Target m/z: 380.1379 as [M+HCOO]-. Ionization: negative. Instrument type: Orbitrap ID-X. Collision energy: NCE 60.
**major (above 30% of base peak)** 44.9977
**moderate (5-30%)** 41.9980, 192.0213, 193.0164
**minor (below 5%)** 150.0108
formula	C17H22ClN3O2
precursor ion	C18H23ClN3O4-
smiles	c1(Cl)ccc(N2CC(NC(=O)N3CCCC(C)C3)CC2=O)cc1
